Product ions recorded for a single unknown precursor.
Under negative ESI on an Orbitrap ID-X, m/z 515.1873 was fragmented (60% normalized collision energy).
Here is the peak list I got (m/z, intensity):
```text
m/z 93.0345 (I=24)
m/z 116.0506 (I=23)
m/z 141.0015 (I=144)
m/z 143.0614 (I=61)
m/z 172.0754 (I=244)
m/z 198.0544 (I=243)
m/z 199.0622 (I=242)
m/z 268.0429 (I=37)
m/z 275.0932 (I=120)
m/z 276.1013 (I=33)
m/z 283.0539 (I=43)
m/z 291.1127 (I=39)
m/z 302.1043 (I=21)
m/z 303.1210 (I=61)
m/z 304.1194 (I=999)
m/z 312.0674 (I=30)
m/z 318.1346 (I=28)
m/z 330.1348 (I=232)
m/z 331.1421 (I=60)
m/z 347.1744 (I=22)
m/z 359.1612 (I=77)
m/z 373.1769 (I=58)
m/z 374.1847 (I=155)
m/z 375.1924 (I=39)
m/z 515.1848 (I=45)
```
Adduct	[M-H]-
Formula	C27H28N6O3S
Smiles	CN1CCN(c2ccc(C(=O)Nc3cc(-c4cccc(NS(=O)(=O)c5ccccc5)c4)[nH]n3)cc2)CC1
Name	bpr1j-097
